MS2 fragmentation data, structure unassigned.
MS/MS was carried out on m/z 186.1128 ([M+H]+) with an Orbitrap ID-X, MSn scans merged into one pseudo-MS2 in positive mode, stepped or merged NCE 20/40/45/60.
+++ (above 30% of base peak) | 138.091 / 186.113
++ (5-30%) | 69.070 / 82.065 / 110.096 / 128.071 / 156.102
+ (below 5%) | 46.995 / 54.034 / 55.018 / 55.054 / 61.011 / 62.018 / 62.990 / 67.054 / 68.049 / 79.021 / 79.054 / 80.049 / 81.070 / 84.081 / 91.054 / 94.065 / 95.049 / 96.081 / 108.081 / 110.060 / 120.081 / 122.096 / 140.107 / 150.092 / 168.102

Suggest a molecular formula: C9H15NO3. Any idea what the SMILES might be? O=C1C2CCN(CC2)C1(CO)CO. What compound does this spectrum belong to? prima-1.
